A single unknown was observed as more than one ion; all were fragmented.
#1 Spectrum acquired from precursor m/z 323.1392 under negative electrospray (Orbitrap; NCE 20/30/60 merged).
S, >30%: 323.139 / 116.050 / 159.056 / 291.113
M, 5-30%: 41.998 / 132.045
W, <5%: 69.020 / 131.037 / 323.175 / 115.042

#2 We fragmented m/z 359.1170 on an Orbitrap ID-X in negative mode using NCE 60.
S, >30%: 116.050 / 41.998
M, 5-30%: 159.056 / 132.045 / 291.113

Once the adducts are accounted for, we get 324.1465 from 323.1392 as [M-H]-; 324.1476 from 359.1170 as [M+Cl]-.
Question: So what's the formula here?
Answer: C19H20N2O3
Question: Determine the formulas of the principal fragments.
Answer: from the [M-H]- precursor, 291.113 C18H15N2O2-; 159.056 C9H7N2O-; 116.050 C8H6N-; 41.998 CNO-
Question: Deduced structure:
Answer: COc1cccc(C(CNC(=O)c2cc3ccccc3[nH]2)OC)c1
